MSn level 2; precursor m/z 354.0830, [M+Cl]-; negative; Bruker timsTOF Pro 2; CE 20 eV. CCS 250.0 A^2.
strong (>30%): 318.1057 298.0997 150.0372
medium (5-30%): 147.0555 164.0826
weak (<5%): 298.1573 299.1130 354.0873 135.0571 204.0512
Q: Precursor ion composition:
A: C16H15ClF2N3O2-
Q: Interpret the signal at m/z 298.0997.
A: C16H13FN3O2-
Q: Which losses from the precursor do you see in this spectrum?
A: ClH (hydrogen chloride) to 318.1057
Q: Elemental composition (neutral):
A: C16H15F2N3O2
Q: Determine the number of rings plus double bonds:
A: 10
Q: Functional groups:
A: amide; benzene ring; pyridine; aryl fluoride
Q: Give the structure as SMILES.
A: O=C(Cc1c(F)cccc1F)NCCC(=O)Nc1ccncc1
Q: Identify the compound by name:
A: 3-[2-(2,6-difluorophenyl)acetamido]-N-(pyridin-4-yl)propanamide
